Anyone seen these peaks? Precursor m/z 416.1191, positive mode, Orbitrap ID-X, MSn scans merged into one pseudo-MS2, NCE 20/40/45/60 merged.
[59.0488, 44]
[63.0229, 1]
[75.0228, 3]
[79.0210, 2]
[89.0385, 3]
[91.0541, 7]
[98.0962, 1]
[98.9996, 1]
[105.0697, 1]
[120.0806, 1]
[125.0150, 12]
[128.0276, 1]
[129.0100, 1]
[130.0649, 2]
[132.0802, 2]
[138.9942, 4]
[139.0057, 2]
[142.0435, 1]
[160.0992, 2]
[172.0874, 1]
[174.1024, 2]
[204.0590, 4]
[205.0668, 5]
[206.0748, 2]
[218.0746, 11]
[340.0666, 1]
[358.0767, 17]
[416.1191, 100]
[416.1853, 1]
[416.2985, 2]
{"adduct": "[M+H]+", "candidate_formulas": "C21H22ClN3O2S (-0.7 ppm), C12H26N5O5PS2 (+1.3 ppm), C17H20F3N5S2 (+1.4 ppm), C14H13F4N9O2 (-2.4 ppm); 98 CHNOPSFCl formulas within 5 ppm", "formula": "C21H22ClN3O2S", "precursor_ion": "C21H23ClN3O2S+", "fragments": "358.0767 C18H17ClN3OS+; 218.0746 C11H12N3S+; 125.0150 C7H6Cl+; 91.0541 C7H7+; 59.0488 C3H7O+", "diagnostic_ions": "125.0150 = chlorobenzyl, 91.0541 = benzyl/tropylium", "rdbe": "12", "groups": "ketone; methoxy; thioether; benzene ring; aryl chloride", "smiles": "COCCn1c(CCc2ccccc2)nnc1SCC(=O)c1ccc(Cl)cc1"}
